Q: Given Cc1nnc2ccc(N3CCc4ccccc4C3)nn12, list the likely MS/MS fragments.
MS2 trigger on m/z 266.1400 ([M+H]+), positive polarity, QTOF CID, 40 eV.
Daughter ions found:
strong (>30%): 105.070 115.055 132.081 135.067 162.078 170.097
medium (5-30%): 130.065
Collision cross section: 164.2
